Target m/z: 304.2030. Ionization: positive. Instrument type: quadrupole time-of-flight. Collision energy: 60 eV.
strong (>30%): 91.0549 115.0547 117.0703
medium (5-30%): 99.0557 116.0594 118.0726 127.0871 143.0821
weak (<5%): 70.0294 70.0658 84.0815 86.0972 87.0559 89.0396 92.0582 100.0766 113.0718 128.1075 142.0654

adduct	[M+H]+
neutral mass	303.1947
fragments	143.0821 C6H11N2O2+, 117.0703 C9H9+, 115.0547 C9H7+, 99.0557 C4H7N2O+, 91.0549 C7H7+
diagnostic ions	91.0549 = benzyl/tropylium
formula	C17H25N3O2
smiles	O=C(NCCN1CCCOCC1)NCC1Cc2ccccc21
